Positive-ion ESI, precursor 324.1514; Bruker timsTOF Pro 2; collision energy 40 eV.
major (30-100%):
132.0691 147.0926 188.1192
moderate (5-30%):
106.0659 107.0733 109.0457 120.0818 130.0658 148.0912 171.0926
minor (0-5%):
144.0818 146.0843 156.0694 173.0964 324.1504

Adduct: [M+H]+
Neutral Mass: 323.1434
Formula: C19H18FN3O
Fragments: 109.0457 C7H6F+, 107.0733 C7H9N+
Groups: amide; benzene ring; pyrazole; aryl fluoride
Name: 2-(2-fluorophenyl)-N-[3-methyl-1-(4-methylphenyl)-1H-pyrazol-5-yl]acetamide
Smiles: Fc1ccccc1CC(=O)Nc1cc(C)nn1-c1ccc(C)cc1
